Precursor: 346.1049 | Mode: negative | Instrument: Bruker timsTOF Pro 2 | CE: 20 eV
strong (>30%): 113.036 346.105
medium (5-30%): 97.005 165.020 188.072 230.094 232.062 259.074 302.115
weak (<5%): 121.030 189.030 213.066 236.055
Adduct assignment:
[M-H]-
neutral_monoisotopic_mass:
347.1117
Formula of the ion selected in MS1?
C16H16N3O6-
Which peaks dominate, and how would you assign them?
232.062 C12H10NO4-, 188.072 C11H10NO2-, 113.036 C4H5N2O2-
Can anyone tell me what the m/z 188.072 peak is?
C11H10NO2-
Loss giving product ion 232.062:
C4H6N2O2
Composition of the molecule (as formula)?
C16H17N3O6
What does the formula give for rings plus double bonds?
10
Substructures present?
carboxylic acid, amide, methoxy, benzene ring, morpholine
What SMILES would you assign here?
COCc1nc(C2COCCN2C(=O)c2cccc(C(=O)O)c2)no1
